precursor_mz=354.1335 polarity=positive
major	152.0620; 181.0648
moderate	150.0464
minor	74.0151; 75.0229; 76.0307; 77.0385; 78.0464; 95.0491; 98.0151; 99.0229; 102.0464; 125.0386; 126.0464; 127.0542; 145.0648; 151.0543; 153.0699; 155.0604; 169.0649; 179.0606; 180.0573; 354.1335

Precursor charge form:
[M+H]+
Formulas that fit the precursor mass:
C20H19NO5 (-0.3 ppm), C13H22ClF2N5S (+2.8 ppm), C14H25Cl2N3O3 (-3.0 ppm), C9H22ClF2N5O5 (-4.3 ppm); 38 CHNOPSFCl formulas within 5 ppm
MolecularFormula:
C20H19NO5
Precursor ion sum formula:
C20H20NO5+
Major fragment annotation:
181.0648 C13H9O+, 152.0620 C12H8+, 151.0543 C12H7+, 150.0464 C12H6+
If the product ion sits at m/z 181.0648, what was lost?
C7H11NO4
Hydrogen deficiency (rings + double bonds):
12
Compound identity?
9H-Xanthene-9-propanoic acid, .alpha.-amino-.alpha.-[(1S,2S)-2-carboxycyclopropyl]-, (.alpha.S)-
Write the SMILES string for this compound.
NC(CC1c2ccccc2Oc2ccccc21)(C(=O)O)C1CC1C(=O)O
Instrument:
Orbitrap ID-X, MSn scans merged into one pseudo-MS2
Collision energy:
NCE 15/20/30/40/60 merged
